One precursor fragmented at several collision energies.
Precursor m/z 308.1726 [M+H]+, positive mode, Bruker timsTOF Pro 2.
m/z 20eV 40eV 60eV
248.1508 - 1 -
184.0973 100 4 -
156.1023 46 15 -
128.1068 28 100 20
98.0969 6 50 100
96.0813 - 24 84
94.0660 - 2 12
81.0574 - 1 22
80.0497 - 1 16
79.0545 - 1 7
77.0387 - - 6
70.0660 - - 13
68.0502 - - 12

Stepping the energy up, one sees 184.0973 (C9H14NO3+) lose its lead to 98.0969 (C6H12N+).
1. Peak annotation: 184.0973 C9H14NO3+; 156.1023 C8H14NO2+; 128.1068 C7H14NO+; 98.0969 C6H12N+; 96.0813 C6H10N+; 94.0660 C6H8N+; 81.0574 C5H7N+; 80.0497 C5H6N+
2. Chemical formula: C14H21N5O3
3. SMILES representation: n1cnc2n1CCN(C(=O)CN1CCCCC(OC)C1=O)C2
